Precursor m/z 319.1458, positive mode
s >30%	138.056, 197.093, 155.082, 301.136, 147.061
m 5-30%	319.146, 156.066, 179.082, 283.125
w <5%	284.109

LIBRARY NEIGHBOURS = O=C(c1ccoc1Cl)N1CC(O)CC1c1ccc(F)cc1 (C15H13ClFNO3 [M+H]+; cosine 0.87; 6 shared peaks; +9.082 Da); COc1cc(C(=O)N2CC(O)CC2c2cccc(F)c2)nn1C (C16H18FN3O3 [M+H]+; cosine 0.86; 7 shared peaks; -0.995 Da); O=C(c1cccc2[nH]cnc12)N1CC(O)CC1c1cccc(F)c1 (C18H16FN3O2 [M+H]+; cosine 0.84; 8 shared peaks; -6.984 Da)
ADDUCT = [M+H]+
FORMULA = C17H19FN2O3
SMILES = CCCc1nc(C(=O)N2CC(O)CC2c2cccc(F)c2)co1
INSTRUMENT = Bruker timsTOF Pro 2
COLLISION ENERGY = 20 eV
CCS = 173.7
